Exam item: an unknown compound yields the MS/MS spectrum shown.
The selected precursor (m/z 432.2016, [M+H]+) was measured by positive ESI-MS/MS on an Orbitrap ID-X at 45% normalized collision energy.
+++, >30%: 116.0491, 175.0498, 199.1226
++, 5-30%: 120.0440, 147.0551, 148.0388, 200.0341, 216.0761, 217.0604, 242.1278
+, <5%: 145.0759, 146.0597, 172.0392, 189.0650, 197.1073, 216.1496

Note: [M+H]+ assumed; M = 432.2016 - 1.0073 = 431.1943 Da.
There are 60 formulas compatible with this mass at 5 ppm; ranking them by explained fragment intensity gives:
C24H25N5O3 -3.3 ppm, 100%
C20H29F3N3O2P -1.4 ppm, 98%
C21H29ClF3N3O -1.9 ppm, 91%
C19H25F4N5O2 -0.3 ppm, 89%
C18H26N9O2P -0.9 ppm, 89%
Coverage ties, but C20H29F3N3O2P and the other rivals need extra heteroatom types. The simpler C24H25N5O3 is right (-3.3 ppm; RDBE 15).
Fragment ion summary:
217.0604 C11H9N2O3+, loss of C13H17N3
216.0761 C11H10N3O2+, loss of C13H16N2O
200.0341 C11H6NO3+, loss of C13H20N4
199.1226 C13H15N2+, loss of C11H11N3O3
175.0498 C9H7N2O2+, loss of C15H19N3O
148.0388 C8H6NO2+, loss of C16H20N4O
147.0551 C8H7N2O+, loss of C16H19N3O2
120.0440 C7H6NO+, loss of C17H20N4O2
116.0491 C8H6N+, loss of C16H20N4O3
The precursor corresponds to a C24H25N5O3 species with structure N1C(=O)C(CC(=O)NC2CCN(Cc3ccc(C#N)cc3)CC2)NC(=O)c2ccccc21.
